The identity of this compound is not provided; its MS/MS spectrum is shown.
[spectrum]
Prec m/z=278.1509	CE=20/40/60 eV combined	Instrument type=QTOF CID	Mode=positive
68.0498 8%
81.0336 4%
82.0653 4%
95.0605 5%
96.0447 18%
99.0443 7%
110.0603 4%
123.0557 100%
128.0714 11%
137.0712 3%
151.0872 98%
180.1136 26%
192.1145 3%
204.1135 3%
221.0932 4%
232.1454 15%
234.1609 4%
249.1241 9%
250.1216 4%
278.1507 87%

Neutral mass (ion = [M+H]+): 278.1509 - 1.0073 = 277.1436 Da.
Tolerance 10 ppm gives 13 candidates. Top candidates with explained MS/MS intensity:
C11H20FN3O4 -0.6 ppm, 20%
C14H19N3O3 +3.5 ppm, 99%
C8H20N7O2P +7.3 ppm, 92%
C9H17F2N7O -9.5 ppm, 87%
Top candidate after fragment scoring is C14H19N3O3 at +3.5 ppm with RDBE 7.
Main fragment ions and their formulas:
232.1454 C13H18N3O+, loss of formic acid (or H2O + CO) (CH2O2)
180.1136 C9H14N3O+, loss of C5H6O2
151.0872 C8H11N2O+, loss of C6H9NO2
123.0557 C6H7N2O+, loss of C8H13NO2
96.0447 C5H6NO+, loss of C9H14N2O2
Fragment-to-structure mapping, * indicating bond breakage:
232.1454 *C(C1CC1)N1CCc2ncnc(OCC)c2C1
180.1136 *N1CCc2ncnc(OCC)c2C1
123.0557 *c1ncnc(OCC)c1*
It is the C14H19N3O3 compound drawn as CCOc1ncnc2c1CN(C(C(=O)O)C1CC1)CC2.
